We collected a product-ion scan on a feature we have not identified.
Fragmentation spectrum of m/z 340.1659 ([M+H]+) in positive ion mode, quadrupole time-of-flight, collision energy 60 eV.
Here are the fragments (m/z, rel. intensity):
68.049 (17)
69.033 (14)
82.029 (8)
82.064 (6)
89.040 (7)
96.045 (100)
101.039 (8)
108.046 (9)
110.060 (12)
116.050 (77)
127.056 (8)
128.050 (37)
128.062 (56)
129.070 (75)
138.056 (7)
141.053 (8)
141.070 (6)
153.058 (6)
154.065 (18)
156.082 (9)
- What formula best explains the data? C19H21N3O3
- Which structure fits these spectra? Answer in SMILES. CCc1noc(C)c1C(=O)NC1(c2cccc(C#N)c2)CCOCC1
